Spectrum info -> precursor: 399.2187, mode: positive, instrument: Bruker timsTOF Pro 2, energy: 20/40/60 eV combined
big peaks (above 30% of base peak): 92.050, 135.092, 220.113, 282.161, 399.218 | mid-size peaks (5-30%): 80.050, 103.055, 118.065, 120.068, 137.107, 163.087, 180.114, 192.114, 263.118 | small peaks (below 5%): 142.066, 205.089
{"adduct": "[M+H]+", "formula": "C25H26N4O", "smiles": "CCN(Cc1ccncc1)C(=O)NCC(c1ccccc1)c1c[nH]c2ccccc12", "name": "3-ethyl-1-[2-(1H-indol-3-yl)-2-phenylethyl]-3-[(pyridin-4-yl)methyl]urea"}
